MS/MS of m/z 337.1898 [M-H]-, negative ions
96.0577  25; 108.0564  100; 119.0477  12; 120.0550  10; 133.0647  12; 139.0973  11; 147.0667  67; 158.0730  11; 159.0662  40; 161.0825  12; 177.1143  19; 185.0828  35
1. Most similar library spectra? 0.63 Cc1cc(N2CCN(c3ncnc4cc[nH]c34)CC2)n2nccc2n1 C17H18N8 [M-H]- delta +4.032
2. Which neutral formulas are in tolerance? C17H22N8 (+1.0 ppm), C16H34O3S2 (+6.3 ppm), C12H28FN6O2P (-7.3 ppm), C17H27FN4S (+9.0 ppm); 28 CHNOPSFCl formulas within 10 ppm
3. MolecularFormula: C17H22N8
4. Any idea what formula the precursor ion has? C17H21N8-
5. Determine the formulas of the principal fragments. 185.0828 C10H9N4-; 159.0662 C8H7N4-; 147.0667 C7H7N4-; 108.0564 C5H6N3-; 96.0577 C4H6N3-
6. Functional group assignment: tertiary amine; nitrile; pyrrolidine
7. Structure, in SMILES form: Cc1nnc(C2CN(C)CC23CN(c2nnc(C)c(C)c2C#N)C3)[nH]1
8. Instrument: Bruker timsTOF Pro 2
9. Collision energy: 40 eV
10. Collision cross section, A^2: 180.9
